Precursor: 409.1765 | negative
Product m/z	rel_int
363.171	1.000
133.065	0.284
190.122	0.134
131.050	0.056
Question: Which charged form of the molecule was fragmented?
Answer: [M+HCOO]-
Question: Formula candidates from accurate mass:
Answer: C22H24N2O3 (-1.1 ppm), C15H24N8OS (-3.0 ppm), C9H26ClFN8O4 (+9.2 ppm); 62 CHNOPSFCl formulas within 10 ppm
Question: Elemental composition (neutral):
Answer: C22H24N2O3
Question: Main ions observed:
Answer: 363.171 C22H23N2O3-, 190.122 C12H16NO-, 133.065 C9H9O-, 131.050 C9H7O-
Question: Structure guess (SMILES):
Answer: c1ccccc1CCC1CN(C(=O)NCc2coc3ccccc23)CCO1
Question: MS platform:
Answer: Bruker timsTOF Pro 2
Question: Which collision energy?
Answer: 20/40/60 eV combined
Question: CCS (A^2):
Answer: 201.6
